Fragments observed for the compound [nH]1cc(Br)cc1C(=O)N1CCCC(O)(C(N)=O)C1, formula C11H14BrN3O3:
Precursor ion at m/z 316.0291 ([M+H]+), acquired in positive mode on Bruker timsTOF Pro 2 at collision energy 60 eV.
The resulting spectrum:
Masse 71.050 Int. 64 "C4H7O+"; Masse 82.066 Int. 151 "C5H8N+"; Masse 84.081 Int. 81 "C5H10N+"; Masse 92.934 Int. 126; Masse 98.060 Int. 39 "C5H8NO+"; Masse 100.076 Int. 999 "C5H10NO+";
Masse 110.060 Int. 95 "C6H8NO+"; Masse 116.071 Int. 119 "C5H10NO2+"; Masse 116.934 Int. 76; Masse 143.945 Int. 335 "C4H3BrN+"; Masse 145.098 Int. 111 "C6H13N2O2+"; Masse 171.940 Int. 306 "C5H3BrNO+"
